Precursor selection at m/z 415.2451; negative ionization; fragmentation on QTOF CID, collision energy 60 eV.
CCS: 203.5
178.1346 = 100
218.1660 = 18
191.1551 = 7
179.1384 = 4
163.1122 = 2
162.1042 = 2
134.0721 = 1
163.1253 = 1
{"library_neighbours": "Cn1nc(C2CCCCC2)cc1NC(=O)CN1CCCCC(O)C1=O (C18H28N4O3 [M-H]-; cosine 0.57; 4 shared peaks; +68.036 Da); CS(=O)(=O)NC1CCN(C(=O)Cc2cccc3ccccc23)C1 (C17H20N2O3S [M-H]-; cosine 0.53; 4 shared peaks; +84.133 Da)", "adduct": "[M+HCOO]-", "candidate_formulas": "C20H30N6O (-3.3 ppm), C19H34F4O2 (-7.0 ppm), C22H36ClFO (+8.2 ppm), C19H35ClN4O (-8.2 ppm); 29 CHNOPSFCl formulas within 10 ppm", "formula": "C20H30N6O", "precursor_ion": "C21H31N6O3-", "smiles": "CCn1cc(C2NC(=O)CCC2Nc2cc(C(C)C)nc(C(C)C)n2)cn1"}
